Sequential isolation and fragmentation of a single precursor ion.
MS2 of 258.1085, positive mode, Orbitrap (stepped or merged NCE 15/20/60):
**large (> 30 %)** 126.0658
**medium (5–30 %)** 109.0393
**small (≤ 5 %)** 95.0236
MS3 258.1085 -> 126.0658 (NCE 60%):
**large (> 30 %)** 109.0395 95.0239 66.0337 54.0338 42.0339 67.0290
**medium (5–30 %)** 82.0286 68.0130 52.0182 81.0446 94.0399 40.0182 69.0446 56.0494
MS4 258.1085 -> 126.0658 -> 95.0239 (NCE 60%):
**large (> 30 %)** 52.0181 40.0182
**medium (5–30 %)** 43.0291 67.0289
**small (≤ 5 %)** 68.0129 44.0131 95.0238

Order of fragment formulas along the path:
C10H16N3O5+ -(C5H8O4)-> C5H8N3O+ -(CH5N)-> C4H3N2O+
1. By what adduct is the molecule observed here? [M+H]+
2. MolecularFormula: C10H15N3O5
3. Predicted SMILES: Cn1c(=N)ccn(C2OC(CO)C(O)C2O)c1=O
4. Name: 3-Methylcytidine
